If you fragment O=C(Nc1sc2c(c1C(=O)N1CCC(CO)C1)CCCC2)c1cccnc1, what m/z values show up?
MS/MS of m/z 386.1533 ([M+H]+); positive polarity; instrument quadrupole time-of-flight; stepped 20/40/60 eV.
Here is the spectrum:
{78.0341  21 "C5H4N+" / 84.0810  10 "C5H10N+" / 102.0917  100 "C5H12NO+" / 106.0290  51 "C6H4NO+" / 285.0693  78 "C15H13N2O2S+" / 287.0675  5 / 386.1550  2 "C20H24N3O3S+"}
